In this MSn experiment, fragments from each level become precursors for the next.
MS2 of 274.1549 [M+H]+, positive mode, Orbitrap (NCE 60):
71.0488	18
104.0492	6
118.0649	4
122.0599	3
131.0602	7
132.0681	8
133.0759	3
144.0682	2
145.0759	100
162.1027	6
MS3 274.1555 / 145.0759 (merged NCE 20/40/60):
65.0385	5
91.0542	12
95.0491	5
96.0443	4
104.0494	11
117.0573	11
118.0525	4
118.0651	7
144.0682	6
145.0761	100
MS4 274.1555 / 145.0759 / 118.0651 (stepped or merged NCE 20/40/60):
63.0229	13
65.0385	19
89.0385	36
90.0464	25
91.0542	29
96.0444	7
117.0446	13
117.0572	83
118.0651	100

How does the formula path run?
C15H20N3O2+, minus C6H11NO2 gives C9H9N2+, minus CHN gives C8H8N+
Give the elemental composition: C15H19N3O2
Report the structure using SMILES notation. O=C(CC1CCCO1)NCCc1c[nH]c2ncccc12
